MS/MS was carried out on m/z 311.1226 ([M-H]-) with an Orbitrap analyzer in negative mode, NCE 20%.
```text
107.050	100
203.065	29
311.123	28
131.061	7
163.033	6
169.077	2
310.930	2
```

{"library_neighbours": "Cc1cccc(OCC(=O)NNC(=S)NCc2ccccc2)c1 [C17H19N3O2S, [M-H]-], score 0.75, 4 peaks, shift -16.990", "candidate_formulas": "C12H19F3N2O4 (+0.6 ppm), C18H20N2OS (+0.8 ppm), C10H16N8O4 (+1.4 ppm); 19 CHNOPSFCl formulas within 5 ppm", "formula": "C18H20N2OS", "fragments": "203.065 C11H11N2S-, 163.033 C8H7N2S-, 131.061 C8H7N2-, 107.050 C7H7O-", "groups": "thioether; benzene ring; imidazole", "smiles": "Cc1cccc(OCCCSCc2nc3ccccc3[nH]2)c1"}
